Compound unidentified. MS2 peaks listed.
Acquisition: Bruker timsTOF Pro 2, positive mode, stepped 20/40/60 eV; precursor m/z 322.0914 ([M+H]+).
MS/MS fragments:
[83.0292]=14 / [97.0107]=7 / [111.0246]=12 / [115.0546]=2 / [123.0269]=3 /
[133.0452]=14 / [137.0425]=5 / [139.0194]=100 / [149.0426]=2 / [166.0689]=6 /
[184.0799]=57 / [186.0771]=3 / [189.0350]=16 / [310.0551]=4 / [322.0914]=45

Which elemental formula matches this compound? C16H16FNO3S. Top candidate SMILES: O=C(c1ccc(F)cc1O)N1CC(CO)C(c2ccsc2)C1. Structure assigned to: 5-fluoro-2-[(3S,4R)-3-(hydroxymethyl)-4-(thiophen-3-yl)pyrrolidine-1-carbonyl]phenol.
